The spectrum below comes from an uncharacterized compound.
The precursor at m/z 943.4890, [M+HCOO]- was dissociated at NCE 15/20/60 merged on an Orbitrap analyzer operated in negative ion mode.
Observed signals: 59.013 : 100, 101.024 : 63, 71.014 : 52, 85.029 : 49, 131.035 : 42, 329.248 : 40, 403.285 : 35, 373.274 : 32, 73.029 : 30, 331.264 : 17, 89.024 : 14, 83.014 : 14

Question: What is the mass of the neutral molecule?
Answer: 898.4926
Question: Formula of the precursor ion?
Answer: C47H75O19-
Question: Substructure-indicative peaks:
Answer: 59.013 = acetate or sugar cross-ring ion
Question: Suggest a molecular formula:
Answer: C46H74O17
Question: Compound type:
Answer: Lipids and lipid-like molecules > Steroids and steroid derivatives
Question: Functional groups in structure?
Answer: aldehyde; alcohol; glycoside; steroid-type tetracycle
Question: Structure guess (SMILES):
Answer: C1CC2C(C3(O)CC(C=C(C)C)OC3O)CCC2(C)C2(C)CCC3C(C)(C)C(OC4OCC(O)C(OC5OCC(O)C(O)C5O)C4OC4OC(C)C(O)C(O)C4O)CCC3(C=O)C12
Question: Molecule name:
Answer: Gypenoside A
